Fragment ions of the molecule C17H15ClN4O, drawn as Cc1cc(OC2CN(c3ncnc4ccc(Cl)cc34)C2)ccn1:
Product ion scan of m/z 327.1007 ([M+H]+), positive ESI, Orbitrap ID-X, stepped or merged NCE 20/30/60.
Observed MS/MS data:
strong (>30%): 192.032 [C9H7ClN3+] 218.048 [C11H9ClN3+] 327.100 [C17H16ClN4O+]
medium (5-30%): 56.049 [C3H6N+] 148.076 [C9H10NO+] 157.064 [C9H7N3+] 163.006 [C8H4ClN2+] 165.022 [C8H6ClN2+] 180.032 [C8H7ClN3+] 191.037 [C10H8ClN2+]
weak (<5%): 110.060 [C6H8NO+] 120.081 [C8H10N+] 122.060 [C7H8NO+] 156.068 [C10H8N2+] 183.079
